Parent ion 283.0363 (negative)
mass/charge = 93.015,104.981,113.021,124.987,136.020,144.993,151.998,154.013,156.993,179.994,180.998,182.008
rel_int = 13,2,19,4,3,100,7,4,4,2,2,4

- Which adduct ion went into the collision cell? [M-H]-
- How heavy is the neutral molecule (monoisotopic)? 284.0431
- Which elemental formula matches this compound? C12H10F2N2O2S
- Annotated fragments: 154.013 C7H5FNS-; 151.998 C7H3FNS-; 144.993 C6H3F2S-; 113.021 C6H3F2-; 93.015 C6H2F-
- Any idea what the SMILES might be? Cc1cc(NC(=O)CSc2ccc(F)cc2F)on1
- Instrument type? Bruker timsTOF Pro 2
- Energy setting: 40 eV
- Collision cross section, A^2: 160.9
